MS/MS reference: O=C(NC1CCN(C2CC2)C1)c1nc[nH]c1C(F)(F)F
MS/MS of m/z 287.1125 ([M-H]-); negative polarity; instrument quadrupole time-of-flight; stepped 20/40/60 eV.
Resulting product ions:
287.1124 100 C12H14F3N4O-
267.1064 39 C12H13F2N4O-
259.0813 18 C10H10F3N4O-
247.0990 7 C12H12FN4O-
239.0742 14 C10H9F2N4O-
192.0583 3 C9H7FN3O-
138.0111 73 C5HFN3O-
135.0183 10 C4H2F3N2-
CCS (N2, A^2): 168.7
